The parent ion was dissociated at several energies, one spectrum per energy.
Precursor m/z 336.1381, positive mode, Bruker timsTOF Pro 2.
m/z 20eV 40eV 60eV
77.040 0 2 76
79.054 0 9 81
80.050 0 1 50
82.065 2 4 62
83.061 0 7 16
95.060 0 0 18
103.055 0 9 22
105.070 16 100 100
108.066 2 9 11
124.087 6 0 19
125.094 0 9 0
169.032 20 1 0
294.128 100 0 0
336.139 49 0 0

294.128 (C14H20N3O2S+) dominates at low energy and 105.070 (C8H9+) at high energy.
How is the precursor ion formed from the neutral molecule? [M+H]+. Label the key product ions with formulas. 294.128 C14H20N3O2S+, 169.032 C8H9O2S+, 124.087 C6H10N3+, 105.070 C8H9+, 103.055 C8H7+, 95.060 C5H7N2+, 83.061 C4H7N2+, 82.065 C5H8N+. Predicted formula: C16H21N3O3S. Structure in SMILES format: Cc1ccc(S(=O)(=O)N2CCC(c3noc(C)n3)CC2)c(C)c1.
